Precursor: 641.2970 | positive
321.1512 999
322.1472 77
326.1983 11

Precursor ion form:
[2M+H]+
Determine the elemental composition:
C16H18F2N4O
Instrument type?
Bruker timsTOF Pro 2
Collision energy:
20 eV
CCS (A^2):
238.4
